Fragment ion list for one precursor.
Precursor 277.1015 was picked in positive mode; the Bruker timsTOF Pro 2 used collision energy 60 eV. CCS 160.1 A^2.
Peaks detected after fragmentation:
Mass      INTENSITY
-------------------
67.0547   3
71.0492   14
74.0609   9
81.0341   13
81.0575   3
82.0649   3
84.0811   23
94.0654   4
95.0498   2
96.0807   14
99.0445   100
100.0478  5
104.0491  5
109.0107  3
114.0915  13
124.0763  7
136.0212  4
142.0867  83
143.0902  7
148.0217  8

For [M+H]+ the neutral molecule weighs 277.1015 - 1.0073 = 276.0942.
Of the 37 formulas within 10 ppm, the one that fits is C14H16N2O2S (+3.5 ppm, RDBE 8).
Main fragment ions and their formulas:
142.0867 C7H12NO2+, loss of C7H5NS
114.0915 C6H12NO+, loss of C8H5NOS
99.0445 C5H7O2+, loss of C9H10N2S
96.0807 C6H10N+, loss of C8H7NO2S
84.0811 C5H10N+, loss of C9H7NO2S; tetrahydropyridinium (piperidine type)
81.0341 C5H5O+, loss of C9H12N2OS
71.0492 C4H7O+, loss of C10H10N2OS
Observed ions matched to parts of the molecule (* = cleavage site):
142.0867 *CN1CCCC(C(=O)O)C1
114.0915 *C(=O)C1CCCN(*)C1
96.0807 *CN1CCCC(*)C1
84.0811 *C1CCCN(*)C1
Hence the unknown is O=C(O)C1CCCN(Cc2nc3ccccc3s2)C1, corresponding to C14H16N2O2S.
